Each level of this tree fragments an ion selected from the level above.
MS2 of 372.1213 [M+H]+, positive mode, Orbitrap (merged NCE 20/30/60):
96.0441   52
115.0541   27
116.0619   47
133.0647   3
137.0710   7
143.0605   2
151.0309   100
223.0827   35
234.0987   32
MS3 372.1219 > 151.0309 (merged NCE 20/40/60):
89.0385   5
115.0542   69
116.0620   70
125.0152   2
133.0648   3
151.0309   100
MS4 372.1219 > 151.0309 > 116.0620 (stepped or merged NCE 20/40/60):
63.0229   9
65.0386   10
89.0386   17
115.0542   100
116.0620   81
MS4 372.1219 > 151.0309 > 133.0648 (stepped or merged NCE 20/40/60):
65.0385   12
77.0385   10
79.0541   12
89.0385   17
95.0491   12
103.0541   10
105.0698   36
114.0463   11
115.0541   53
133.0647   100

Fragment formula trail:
C18H19ClN5O2+ -(C9H11N5O2)-> C9H8Cl+ -(Cl)-> C9H8+
Q: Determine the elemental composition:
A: C18H18ClN5O2
Q: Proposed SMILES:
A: Cc1cc(Cn2nnc(C(=O)N3CCC3c3ccc(Cl)cc3)c2C)on1
